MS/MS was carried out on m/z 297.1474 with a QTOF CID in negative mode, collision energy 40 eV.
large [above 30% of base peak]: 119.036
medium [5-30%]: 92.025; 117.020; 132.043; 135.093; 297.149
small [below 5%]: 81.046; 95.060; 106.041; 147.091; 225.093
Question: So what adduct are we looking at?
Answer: [M-H]-
Question: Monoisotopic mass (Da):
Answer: 298.1542
Question: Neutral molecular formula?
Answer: C15H18N6O
Question: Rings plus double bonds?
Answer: 10
Question: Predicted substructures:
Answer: nitrile, pyrazole
Question: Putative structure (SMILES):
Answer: CCn1cc(C2OCCC2CNc2cnc(C#N)cn2)cn1
